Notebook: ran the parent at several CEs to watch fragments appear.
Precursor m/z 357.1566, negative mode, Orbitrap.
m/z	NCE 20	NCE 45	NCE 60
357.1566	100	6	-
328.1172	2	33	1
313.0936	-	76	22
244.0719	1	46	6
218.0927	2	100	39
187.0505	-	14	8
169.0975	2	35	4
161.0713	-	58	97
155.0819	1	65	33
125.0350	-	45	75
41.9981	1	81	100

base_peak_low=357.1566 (C18H21N4O4-); base_peak_high=41.9981 (CNO-)
Precursor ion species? [M-H]-
MolecularFormula: C18H22N4O4
2D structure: O=C1N(CC(=O)Nc2ccc3c(c2)C(=O)NCC3)C(=O)NC1(CC)CC
